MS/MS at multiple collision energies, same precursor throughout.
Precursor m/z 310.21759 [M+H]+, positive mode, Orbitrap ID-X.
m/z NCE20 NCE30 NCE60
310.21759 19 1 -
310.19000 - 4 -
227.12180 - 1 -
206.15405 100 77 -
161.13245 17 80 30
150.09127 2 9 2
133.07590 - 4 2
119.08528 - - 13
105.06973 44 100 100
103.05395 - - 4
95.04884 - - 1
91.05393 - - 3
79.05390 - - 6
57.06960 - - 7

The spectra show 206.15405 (C13H20NO+) as the strongest signal at low energy, with 105.06973 (C8H9+) taking its place at high energy.
For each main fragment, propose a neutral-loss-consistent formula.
206.15405 C13H20NO+, 161.13245 C12H17+, 119.08528 C9H11+, 105.06973 C8H9+
Based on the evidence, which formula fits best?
C21H27NO
Output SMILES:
CC(C)Cc1ccc(C(C)C(=O)NC(C)c2ccccc2)cc1
